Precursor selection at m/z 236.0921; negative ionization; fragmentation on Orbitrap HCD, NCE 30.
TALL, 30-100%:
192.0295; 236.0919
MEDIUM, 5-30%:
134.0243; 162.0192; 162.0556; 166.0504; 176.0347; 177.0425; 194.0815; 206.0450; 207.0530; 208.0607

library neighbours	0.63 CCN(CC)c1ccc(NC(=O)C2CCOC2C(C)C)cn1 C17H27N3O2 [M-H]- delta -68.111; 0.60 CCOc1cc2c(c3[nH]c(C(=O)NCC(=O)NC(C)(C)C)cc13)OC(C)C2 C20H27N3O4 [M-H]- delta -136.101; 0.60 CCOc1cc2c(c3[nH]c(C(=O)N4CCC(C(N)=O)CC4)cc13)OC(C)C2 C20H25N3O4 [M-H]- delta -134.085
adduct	[M-H]-
formula	C12H15NO4
fragments	208.0607 C10H10NO4-; 194.0815 C10H12NO3-; 192.0295 C9H6NO4-
smiles	CCOc1cc(NC(C)=O)ccc1C(=O)OC
name	Ethopabate
